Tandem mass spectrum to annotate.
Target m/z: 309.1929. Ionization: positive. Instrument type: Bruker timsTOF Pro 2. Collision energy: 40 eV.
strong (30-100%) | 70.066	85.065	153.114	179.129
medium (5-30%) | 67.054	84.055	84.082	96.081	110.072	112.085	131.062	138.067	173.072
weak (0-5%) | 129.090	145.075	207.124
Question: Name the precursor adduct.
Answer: [M+H]+
Question: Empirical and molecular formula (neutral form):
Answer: C15H24N4O3
Question: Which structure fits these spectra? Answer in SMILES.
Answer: CC(OCC1CCCO1)C(=O)Nc1ccn(C2CCNC2)n1
